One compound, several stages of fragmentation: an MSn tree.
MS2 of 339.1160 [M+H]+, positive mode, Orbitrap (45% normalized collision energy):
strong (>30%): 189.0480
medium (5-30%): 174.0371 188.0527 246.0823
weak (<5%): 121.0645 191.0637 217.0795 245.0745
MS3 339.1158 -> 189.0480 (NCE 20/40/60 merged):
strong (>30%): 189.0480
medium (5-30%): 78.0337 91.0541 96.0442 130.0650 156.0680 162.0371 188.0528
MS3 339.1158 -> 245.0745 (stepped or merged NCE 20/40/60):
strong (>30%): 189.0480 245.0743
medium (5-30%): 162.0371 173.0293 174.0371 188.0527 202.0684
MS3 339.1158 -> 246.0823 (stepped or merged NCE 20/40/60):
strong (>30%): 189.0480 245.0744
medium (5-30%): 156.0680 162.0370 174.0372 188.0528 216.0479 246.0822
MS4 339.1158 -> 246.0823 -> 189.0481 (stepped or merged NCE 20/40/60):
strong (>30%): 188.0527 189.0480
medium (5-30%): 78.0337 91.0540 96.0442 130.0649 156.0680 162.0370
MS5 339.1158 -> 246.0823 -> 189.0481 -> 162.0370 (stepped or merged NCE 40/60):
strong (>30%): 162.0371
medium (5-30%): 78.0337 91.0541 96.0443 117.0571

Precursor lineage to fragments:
C19H19N2O2S+ -(C9H10O2)-> C10H9N2S+
C19H19N2O2S+ -(C6H6O)-> C13H13N2OS+
C19H19N2O2S+ -(C6H5O)-> C13H14N2OS+ -(C3H5O)-> C10H9N2S+ -(CHN)-> C9H8NS+
1. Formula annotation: C19H18N2O2S
2. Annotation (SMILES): CC(Oc1ccccc1)C(=O)NCc1cncc(-c2cccs2)c1
